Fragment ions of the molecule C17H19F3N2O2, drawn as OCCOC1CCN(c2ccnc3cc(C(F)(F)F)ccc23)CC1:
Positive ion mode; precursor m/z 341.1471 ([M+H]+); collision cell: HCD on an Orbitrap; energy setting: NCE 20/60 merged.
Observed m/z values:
[(225.063 100%)(C11H8F3N2+) (341.147 82%)(C17H20F3N2O2+) (198.052 11%)(C10H7F3N+) (156.068 8%)(C10H8N2+) (224.056 7%)(C11H7F3N2+) (279.110 5%)(C15H14F3N2+) (55.054 2%)(C4H7+)]
